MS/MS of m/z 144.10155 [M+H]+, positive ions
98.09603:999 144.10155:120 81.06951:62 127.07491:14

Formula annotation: C7H13NO2. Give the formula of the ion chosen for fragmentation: C7H14NO2+. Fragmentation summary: 98.09603 C6H12N+; 81.06951 C6H9+. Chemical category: Carboxylic acids and derivatives. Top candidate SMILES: O=C(O)C1(N)CCCCC1. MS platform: Orbitrap ID-X. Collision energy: NCE 20.
